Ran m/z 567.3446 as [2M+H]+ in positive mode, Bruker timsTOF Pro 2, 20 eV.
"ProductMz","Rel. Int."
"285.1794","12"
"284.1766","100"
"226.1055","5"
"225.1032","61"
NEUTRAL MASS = 283.1685
FORMULA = C17H21N3O
PRECURSOR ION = C34H43N6O2+
FRAGMENTS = 284.1766 C17H22N3O+; 225.1032 C14H13N2O+
SMILES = Cc1cc(NCc2cccnc2)ccc1C(=O)NC(C)C
